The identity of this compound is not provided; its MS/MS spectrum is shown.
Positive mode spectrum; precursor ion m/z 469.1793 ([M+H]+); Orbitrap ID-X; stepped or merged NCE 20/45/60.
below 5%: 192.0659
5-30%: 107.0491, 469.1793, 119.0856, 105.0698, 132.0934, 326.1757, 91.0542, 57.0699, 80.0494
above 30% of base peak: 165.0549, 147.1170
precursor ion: C25H29N2O5S+
formula: C25H28N2O5S
class: Benzenoids > Benzene and substituted derivatives > Phenoxyacetic acid derivatives
smiles: CC(C)(C)c1ccc(CN(Cc2cccc(OCC(=O)O)c2)S(=O)(=O)c2cccnc2)cc1
name: Evatanepag
